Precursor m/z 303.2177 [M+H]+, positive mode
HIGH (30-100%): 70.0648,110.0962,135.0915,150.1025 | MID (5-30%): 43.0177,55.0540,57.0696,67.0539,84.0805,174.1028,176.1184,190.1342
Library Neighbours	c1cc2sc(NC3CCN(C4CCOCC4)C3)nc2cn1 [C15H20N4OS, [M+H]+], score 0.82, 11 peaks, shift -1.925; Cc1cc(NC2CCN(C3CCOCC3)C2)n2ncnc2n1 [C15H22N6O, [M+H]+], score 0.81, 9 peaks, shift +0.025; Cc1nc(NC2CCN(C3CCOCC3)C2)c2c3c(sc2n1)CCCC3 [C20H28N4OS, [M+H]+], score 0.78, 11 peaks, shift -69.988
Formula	C17H26N4O
Fragments	150.1025 C8H12N3+, 135.0915 C8H11N2+, 110.0962 C7H12N+, 84.0805 C5H10N+, 70.0648 C4H8N+
Diagnostic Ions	70.0648 = pyrrolinium (proline/pyrrolidine immonium), 57.0696 = butyl cation
Rdbe	7
Smiles	Cc1cc(NC2CCN(C3CCOCC3)C2)nc(C2CC2)n1
Instrument	Orbitrap ID-X
Collision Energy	60% (normalized)
